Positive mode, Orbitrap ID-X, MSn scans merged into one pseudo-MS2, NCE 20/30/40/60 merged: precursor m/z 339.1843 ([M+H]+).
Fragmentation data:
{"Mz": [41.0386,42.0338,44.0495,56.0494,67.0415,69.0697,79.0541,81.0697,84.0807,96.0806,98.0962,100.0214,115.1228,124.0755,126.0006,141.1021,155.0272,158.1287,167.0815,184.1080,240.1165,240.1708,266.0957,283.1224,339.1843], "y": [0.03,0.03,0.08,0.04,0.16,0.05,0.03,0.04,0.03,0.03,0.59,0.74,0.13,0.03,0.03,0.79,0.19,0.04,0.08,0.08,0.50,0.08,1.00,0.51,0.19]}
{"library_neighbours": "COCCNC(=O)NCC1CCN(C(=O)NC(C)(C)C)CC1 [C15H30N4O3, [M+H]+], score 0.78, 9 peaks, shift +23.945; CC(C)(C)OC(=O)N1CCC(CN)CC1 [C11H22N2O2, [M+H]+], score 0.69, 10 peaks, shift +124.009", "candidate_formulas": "C14H28FN2O4P (-0.1 ppm), C16H26N4O2S (-1.8 ppm), C24H22N2 (-3.8 ppm); 16 CHNOPSFCl formulas within 5 ppm", "formula": "C16H26N4O2S", "precursor_ion": "C16H27N4O2S+", "smiles": "CC(C)(C)NC(=O)N1CCC(CNC(=O)Nc2cccs2)CC1"}
